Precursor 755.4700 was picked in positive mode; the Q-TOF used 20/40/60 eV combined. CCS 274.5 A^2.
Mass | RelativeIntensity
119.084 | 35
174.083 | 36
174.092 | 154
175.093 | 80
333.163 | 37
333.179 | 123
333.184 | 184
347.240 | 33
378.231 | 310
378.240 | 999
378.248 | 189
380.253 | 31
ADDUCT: [2M+H]+
FORMULA: C20H31N3O4
FRAGMENTS: 378.240 C20H32N3O4+; 333.179 C18H25N2O4+; 174.092 C11H12NO+
NAME: 2-{N-[2-(dimethylamino)ethyl]-1-{4-[(2,6-dimethylmorpholin-4-yl)methyl]phenyl}formamido}acetic acid
SMILES: CC1CN(Cc2ccc(C(=O)N(CCN(C)C)CC(=O)O)cc2)CC(C)O1
